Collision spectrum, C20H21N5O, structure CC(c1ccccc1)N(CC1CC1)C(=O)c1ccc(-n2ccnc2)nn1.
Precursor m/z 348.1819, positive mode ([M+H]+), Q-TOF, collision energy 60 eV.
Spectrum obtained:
strong (>30%): 79.0293 [C4H3N2+] 105.0701 [C8H9+] 190.0730 [C8H8N5O+]
medium (5-30%): 68.0371 [C3H4N2+] 69.0451 [C3H5N2+] 77.0388 [C6H5+] 91.0546 [C7H7+] 93.0447 103.0545 [C8H7+] 119.0607 120.0572 120.0813 [C8H10N+] 130.0402 [C7H4N3+] 131.0606 147.0671 [C7H7N4+] 172.0626 [C8H6N5+] 244.1190 [C12H14N5O+]
weak (<5%): 94.0403 104.0504 [C7H6N+] 132.0437
Ion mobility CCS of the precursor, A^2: 192.7
